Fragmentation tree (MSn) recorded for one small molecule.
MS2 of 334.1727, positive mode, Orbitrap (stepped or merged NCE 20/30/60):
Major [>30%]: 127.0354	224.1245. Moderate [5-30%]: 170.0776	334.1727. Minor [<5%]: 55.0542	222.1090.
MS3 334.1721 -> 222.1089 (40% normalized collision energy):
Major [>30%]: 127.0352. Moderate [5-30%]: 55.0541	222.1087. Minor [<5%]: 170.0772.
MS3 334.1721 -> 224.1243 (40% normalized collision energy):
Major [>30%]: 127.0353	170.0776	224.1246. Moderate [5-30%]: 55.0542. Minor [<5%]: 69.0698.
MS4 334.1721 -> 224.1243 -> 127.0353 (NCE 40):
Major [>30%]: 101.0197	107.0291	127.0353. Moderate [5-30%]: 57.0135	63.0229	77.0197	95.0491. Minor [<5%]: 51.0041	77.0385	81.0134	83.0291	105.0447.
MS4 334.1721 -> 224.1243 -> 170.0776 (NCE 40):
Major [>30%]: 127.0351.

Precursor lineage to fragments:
C18H22F2N3O+ -(C5H8N2O)-> C13H14F2N+
C18H22F2N3O+ -(C5H6N2O)-> C13H16F2N+ -(C6H11N)-> C7H5F2+
C18H22F2N3O+ -(C5H6N2O)-> C13H16F2N+ -(C4H6)-> C9H10F2N+
Determine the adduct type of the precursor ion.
[M+H]+
Composition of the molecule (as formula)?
C18H21F2N3O
Canonical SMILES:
Cc1cnc(OCC2CCCN(Cc3cc(F)cc(F)c3)C2)nc1
